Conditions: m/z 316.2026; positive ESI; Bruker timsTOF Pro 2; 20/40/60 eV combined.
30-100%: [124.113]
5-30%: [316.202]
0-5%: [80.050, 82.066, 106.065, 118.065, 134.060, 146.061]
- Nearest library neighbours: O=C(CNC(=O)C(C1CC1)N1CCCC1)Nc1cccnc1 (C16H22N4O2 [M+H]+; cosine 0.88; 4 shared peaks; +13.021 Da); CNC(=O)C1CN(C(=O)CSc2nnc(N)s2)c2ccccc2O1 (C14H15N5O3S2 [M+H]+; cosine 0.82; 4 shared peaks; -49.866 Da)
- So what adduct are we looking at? [M+H]+
- Which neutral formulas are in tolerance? C9H27FN7O2P (+1.7 ppm), C18H25N3O2 (+2.1 ppm), C11H22FN9O (+6.9 ppm), C15H29N3O2S (-8.6 ppm); 18 CHNOPSFCl formulas within 10 ppm
- What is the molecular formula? C18H25N3O2
- Label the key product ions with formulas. 124.113 C8H14N+
- Annotated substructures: amide; tertiary amine; benzene ring; pyrrolidine
- Structure, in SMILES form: CNC(=O)c1cccc(NC(=O)C(C2CC2)N2CCCC2)c1C
